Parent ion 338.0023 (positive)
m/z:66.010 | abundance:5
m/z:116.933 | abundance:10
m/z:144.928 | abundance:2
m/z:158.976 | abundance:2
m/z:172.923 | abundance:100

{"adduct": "[M+H]+", "formula": "C14H12BrNO4", "groups": "ester, amide, benzene ring, furan, aryl bromide", "name": "4-(propionylamino)phenyl 5-bromo-2-furoate", "smiles": "CCC(=O)Nc1ccc(OC(=O)c2ccc(Br)o2)cc1", "instrument": "Orbitrap ID-X", "collision_energy": "NCE 60%"}
